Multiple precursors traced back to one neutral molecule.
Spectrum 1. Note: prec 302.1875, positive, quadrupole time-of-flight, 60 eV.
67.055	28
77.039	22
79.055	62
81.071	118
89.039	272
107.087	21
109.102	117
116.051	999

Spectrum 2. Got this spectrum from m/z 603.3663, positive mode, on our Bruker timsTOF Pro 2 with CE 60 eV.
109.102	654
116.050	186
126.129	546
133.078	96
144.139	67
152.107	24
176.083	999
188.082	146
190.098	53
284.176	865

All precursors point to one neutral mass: 301.1802 from 302.1875 as [M+H]+, 301.1795 from 603.3663 as [2M+H]+.
formula	C17H23N3O2
fragments	from the [2M+H]+ precursor, 284.176 C17H22N3O+; 176.083 C9H10N3O+; 126.129 C8H16N+; 116.050 C8H6N+; 109.102 C8H13+
smiles	CC1(CNC(=O)NCc2cccc(C#N)c2)CCCCC1O
name	1-[(3-cyanophenyl)methyl]-3-[(2-hydroxy-1-methylcyclohexyl)methyl]urea
